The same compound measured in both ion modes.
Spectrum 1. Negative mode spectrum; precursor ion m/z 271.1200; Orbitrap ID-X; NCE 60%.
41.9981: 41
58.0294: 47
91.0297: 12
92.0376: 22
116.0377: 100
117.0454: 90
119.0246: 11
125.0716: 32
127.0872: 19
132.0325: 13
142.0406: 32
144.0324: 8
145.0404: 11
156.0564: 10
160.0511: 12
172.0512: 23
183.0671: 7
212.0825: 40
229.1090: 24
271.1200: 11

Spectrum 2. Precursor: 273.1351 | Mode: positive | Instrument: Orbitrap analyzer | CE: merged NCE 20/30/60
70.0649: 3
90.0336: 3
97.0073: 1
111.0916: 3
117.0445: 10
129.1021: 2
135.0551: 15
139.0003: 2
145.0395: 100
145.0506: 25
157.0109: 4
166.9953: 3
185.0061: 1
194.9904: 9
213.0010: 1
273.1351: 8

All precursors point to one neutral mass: 272.1273 from 271.1200 as [M-H]-, 272.1278 from 273.1351 as [M+H]+.
formula: C14H16N4O2
fragments: from the [M+H]+ precursor, 145.0395 C8H5N2O+; 135.0551 C7H7N2O+; 117.0445 C7H5N2+
smiles: C(C)(=O)NC1CCN(C(=O)c2ccc3nc[nH]c3c2)C1
